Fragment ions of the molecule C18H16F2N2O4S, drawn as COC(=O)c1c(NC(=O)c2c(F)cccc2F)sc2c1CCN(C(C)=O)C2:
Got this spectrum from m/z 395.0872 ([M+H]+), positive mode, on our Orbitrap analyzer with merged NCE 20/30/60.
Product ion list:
strong (>30%): 141.015 [C7H3F2O+] 363.060 [C17H13F2N2O3S+]
medium (5-30%): 125.005 [C6H5OS+] 134.060 176.071 238.053 [C11H12NO3S+] 317.095 321.050 [C15H11F2N2O2S+] 395.087 [C18H17F2N2O4S+]
weak (<5%): 136.021 [C7H6NS+] 196.043 [C9H10NO2S+] 292.024 [C14H8F2NO2S+] 324.050 [C15H12F2NO3S+] 353.076 [C16H15F2N2O3S+]
